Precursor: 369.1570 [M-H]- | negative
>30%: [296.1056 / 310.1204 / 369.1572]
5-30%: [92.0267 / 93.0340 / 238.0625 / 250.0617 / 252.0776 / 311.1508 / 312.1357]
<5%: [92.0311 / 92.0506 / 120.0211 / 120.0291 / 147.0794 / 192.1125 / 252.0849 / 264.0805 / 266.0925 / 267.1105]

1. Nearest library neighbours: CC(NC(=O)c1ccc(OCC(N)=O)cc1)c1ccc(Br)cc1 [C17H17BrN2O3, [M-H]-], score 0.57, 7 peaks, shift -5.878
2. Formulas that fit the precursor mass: C19H22N4O4 (+0.5 ppm), C22H21F3N2 (-3.8 ppm), C21H26ClF3 (-8.7 ppm); 77 CHNOPSFCl formulas within 10 ppm
3. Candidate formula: C19H22N4O4
4. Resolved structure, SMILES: Cc1nc(N2CCOCC2)ccc1NC(=O)c1ccc(OCC(N)=O)cc1
5. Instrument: Bruker timsTOF Pro 2
6. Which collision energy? stepped 20/40/60 eV
7. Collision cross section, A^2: 204.2
